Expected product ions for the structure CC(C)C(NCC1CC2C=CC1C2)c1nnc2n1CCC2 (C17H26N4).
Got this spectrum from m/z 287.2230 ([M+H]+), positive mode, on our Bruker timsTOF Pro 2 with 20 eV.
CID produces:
178.160 : 1.00
112.113 : 0.06
110.072 : 0.28
